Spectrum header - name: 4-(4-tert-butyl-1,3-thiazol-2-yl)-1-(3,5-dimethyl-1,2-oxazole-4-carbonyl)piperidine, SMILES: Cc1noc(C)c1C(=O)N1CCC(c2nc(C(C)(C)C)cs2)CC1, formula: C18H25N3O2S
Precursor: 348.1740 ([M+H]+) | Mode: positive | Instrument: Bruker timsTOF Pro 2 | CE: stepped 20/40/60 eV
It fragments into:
# M/Z|int [%]|Ion
82.0291|48|C4H4NO+
124.0398|57|C6H6NO2+
225.1427|7|C12H21N2S+
348.1750|100|C18H26N3O2S+
Ion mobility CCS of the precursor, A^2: 180.1
